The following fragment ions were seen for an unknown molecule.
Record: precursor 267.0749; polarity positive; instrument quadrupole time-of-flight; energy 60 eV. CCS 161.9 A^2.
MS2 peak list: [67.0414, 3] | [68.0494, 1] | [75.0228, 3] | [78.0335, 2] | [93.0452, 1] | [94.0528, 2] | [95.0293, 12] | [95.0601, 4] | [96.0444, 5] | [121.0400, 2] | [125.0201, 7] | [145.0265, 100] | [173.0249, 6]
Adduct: [M+H]+
Formula: C13H9F3N2O
Smiles: O=C(Nc1cccnc1)c1cccc(C(F)(F)F)c1
